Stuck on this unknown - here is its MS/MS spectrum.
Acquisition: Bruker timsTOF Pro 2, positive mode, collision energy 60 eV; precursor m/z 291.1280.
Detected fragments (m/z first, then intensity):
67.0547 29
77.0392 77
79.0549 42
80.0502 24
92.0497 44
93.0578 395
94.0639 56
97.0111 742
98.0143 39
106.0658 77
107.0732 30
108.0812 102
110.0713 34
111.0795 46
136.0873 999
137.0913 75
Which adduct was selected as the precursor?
[M+H]+
Monoisotopic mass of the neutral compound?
290.1201
Give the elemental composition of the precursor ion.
C14H19N4OS+
Major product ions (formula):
136.0873 C7H10N3+; 108.0812 C7H10N+; 106.0658 C7H8N+; 97.0111 C5H5S+; 93.0578 C6H7N+
What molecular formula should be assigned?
C14H18N4OS
Notes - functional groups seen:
amide; thiophene
Enter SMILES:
CN(Cc1ccsc1)C(=O)C1CCc2nnn(C)c2C1
